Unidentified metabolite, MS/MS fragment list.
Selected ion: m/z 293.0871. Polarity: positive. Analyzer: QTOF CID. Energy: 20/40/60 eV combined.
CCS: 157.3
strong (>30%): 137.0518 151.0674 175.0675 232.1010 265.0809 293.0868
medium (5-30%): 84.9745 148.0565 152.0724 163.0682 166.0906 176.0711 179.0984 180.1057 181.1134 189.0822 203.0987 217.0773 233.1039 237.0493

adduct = [M+H]+
precursor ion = C13H14FN4OS+
formula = C13H13FN4OS
rdbe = 9
smiles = CN1CCCN(C(=O)c2csnn2)c2cc(F)ccc21
